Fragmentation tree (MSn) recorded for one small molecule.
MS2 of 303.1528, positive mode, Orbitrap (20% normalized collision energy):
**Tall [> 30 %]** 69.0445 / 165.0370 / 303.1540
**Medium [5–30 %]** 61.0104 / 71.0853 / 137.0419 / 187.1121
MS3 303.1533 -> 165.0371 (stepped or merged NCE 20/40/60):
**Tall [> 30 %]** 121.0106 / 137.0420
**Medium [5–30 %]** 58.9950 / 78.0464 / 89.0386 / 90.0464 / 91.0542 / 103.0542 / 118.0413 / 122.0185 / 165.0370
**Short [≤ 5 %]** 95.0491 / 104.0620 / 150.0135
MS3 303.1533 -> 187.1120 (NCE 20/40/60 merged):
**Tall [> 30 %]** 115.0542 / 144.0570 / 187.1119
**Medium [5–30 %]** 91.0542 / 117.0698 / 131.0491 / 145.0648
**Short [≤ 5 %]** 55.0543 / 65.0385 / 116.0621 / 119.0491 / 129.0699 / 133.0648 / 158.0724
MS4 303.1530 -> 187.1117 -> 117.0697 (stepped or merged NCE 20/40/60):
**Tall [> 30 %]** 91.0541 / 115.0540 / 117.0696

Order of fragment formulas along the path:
C17H23N2OS+ -(C8H14N2)-> C9H9OS+
C17H23N2OS+ -(C4H8N2S)-> C13H15O+ -(C4H6O)-> C9H9+
{"adduct": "[M+H]+", "formula": "C17H22N2OS", "class": "Benzenoids / Phenol ethers", "smiles": "CCCCCOc1ccccc1C(=CSC)n1ccnc1", "name": "Neticonazole"}
